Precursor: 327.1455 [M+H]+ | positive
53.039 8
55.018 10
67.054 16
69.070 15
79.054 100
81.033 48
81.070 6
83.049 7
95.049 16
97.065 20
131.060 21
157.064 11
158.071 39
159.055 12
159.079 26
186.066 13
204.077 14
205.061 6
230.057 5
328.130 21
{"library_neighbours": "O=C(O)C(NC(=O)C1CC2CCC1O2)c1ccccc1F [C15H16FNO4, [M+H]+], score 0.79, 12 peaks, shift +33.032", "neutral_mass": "326.1379", "candidate_formulas": "C17H18N4O3 (+1.0 ppm), C10H24ClN6O2P (-1.4 ppm), C15H20F2N4S (+1.7 ppm), C14H25ClF2N2S (-3.9 ppm); 21 CHNOPSFCl formulas within 5 ppm", "formula": "C17H18N4O3", "fragments": "159.079 C9H9N3+, 158.071 C9H8N3+, 97.065 C6H9O+, 95.049 C6H7O+, 81.033 C5H5O+, 79.054 C6H7+, 69.070 C5H9+, 67.054 C5H7+", "smiles": "NC(=O)c1ccn(-c2ccc(NC(=O)C3CC4CCC3O4)cc2)n1", "instrument": "Orbitrap ID-X", "collision_energy": "NCE 60"}
